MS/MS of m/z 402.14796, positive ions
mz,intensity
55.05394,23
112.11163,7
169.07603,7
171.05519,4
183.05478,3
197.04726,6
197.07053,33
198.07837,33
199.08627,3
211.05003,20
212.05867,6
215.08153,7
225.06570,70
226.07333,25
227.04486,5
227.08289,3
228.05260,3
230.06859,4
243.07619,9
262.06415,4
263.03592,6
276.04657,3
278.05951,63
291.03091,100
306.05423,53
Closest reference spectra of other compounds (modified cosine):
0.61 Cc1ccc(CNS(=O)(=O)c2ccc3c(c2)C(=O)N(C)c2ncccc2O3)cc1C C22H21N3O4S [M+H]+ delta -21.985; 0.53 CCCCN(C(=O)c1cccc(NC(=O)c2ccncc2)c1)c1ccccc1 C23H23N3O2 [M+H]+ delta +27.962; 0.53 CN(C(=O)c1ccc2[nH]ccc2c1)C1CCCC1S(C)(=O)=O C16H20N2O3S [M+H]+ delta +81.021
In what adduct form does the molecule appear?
[M+H]+
What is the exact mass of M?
401.1409
Chemical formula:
C20H23N3O4S
Assign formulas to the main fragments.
306.05423 C13H12N3O4S+, 291.03091 C12H9N3O4S+, 278.05951 C12H12N3O3S+, 225.06570 C13H9N2O2+, 197.07053 C12H9N2O+
How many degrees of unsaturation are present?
11
What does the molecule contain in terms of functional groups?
lactam, sulfonamide, benzene ring, pyridine
Structure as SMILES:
CN1C(=O)c2cc(S(=O)(=O)NC3CCCCCC3)ccc2Oc2cccnc21
Name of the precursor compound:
N-cycloheptyl-11-methyl-10-oxo-10,11-dihydropyrido[3,2-b][1,4]benzoxazepine-8-sulfonamide
Instrument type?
Orbitrap ID-X
CE:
NCE 60
